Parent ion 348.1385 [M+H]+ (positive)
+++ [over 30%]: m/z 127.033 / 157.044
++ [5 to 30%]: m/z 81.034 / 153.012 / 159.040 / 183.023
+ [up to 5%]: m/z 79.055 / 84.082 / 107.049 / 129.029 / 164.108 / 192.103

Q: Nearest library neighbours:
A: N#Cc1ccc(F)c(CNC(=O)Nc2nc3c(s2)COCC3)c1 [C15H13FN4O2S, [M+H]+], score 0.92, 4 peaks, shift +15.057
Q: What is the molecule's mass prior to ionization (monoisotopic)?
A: 347.1304
Q: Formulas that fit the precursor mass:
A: C17H21N3O3S (+2.5 ppm), C10H24ClFN5O3P (+6.6 ppm), C10H22FN3O9 (-8.0 ppm); 73 CHNOPSFCl formulas within 10 ppm
Q: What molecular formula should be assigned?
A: C17H21N3O3S
Q: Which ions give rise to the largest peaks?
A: 157.044 C6H9N2OS+; 153.012 C6H5N2OS+; 127.033 C5H7N2S+; 81.034 C5H5O+
Q: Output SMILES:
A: O=C(Nc1nc2c(s1)COCC2)N1CCCCCC1c1ccco1
Q: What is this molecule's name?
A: 2-(furan-2-yl)-N-{4H,6H,7H-pyrano[4,3-d][1,3]thiazol-2-yl}azepane-1-carboxamide
Q: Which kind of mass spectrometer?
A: Bruker timsTOF Pro 2
Q: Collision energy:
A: 40 eV
Q: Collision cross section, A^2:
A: 181.8
